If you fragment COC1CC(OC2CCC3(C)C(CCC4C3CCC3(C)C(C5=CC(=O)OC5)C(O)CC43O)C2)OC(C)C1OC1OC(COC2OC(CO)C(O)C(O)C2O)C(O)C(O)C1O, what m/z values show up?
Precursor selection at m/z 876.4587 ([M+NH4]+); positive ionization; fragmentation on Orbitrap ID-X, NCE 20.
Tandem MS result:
357.2423,100.0 C23H33O3+
375.2528,84.0 C23H35O4+
87.0436,47.2 C4H7O2+
339.2320,40.2 C23H31O2+
273.0970,33.3 C12H17O7+
85.0280,31.3 C4H5O2+
145.0492,27.3 C6H9O4+
129.0542,25.6 C6H9O3+
323.1338,22.4 C13H23O9+
163.0599,17.1 C6H11O5+
161.0806,16.8 C7H13O4+
143.0700,16.7 C7H11O3+
